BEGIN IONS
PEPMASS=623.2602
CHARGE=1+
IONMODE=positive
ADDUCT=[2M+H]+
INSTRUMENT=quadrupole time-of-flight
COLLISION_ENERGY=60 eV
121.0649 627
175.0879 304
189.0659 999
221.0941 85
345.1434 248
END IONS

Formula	C17H17N3O3
Smiles	COc1cccc(Cc2noc(-c3noc4c3CCCC4)n2)c1
